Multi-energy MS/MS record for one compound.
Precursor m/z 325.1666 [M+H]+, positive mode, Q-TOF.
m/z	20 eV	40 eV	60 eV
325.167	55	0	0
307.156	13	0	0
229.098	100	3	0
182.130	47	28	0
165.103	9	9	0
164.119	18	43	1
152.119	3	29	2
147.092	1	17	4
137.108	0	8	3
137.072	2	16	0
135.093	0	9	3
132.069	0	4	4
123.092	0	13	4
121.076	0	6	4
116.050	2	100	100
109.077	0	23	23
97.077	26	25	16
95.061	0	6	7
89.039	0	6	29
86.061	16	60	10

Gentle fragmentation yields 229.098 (C13H13N2O2+) as the main ion, while stronger fragmentation makes 116.050 (C8H6N+) the main ion.
FRAGMENTS: 307.156 C18H19N4O+, 229.098 C13H13N2O2+, 182.130 C9H16N3O+, 164.119 C9H14N3+, 152.119 C8H14N3+, 147.092 C9H11N2+, 137.072 C7H9N2O+, 123.092 C7H11N2+
FORMULA: C18H20N4O2
SMILES: Cc1c(C2OCCC2NC(=O)Cc2ccc(C#N)cc2)cnn1C
